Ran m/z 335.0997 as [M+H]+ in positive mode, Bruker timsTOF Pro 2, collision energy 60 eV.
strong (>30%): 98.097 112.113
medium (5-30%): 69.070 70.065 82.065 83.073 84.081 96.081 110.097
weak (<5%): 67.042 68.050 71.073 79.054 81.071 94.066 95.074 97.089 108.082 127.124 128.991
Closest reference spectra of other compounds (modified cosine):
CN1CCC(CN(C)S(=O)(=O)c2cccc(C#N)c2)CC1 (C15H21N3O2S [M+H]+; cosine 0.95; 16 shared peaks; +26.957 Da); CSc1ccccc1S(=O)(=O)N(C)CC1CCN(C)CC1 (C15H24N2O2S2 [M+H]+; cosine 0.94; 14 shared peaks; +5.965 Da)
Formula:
C14H20ClFN2O2S
List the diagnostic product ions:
84.081 = tetrahydropyridinium (piperidine type)
Calculate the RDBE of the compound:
5
Contained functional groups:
tertiary amine; sulfonamide; benzene ring; piperidine; aryl fluoride; aryl chloride
Structure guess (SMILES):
CN1CCC(CN(C)S(=O)(=O)c2ccc(F)cc2Cl)CC1
What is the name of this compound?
2-chloro-4-fluoro-N-methyl-N-[(1-methylpiperidin-4-yl)methyl]benzene-1-sulfonamide
